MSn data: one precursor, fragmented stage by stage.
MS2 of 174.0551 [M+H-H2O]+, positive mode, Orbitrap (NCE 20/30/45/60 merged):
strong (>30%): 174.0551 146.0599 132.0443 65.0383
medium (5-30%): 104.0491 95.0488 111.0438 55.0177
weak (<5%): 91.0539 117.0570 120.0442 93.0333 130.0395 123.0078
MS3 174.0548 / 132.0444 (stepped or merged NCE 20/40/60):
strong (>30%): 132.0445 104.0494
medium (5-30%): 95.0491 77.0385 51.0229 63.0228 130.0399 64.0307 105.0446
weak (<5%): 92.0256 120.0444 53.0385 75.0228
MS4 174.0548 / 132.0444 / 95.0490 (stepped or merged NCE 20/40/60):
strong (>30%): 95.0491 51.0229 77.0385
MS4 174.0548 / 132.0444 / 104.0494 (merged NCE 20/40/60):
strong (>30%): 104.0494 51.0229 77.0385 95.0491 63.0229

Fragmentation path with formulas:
C10H8NO2+, minus C2H2O gives C8H6NO+, minus CO gives C7H6N+
formula	C10H9NO3
smiles	C(=O)(O)CCc1nc2ccccc2o1
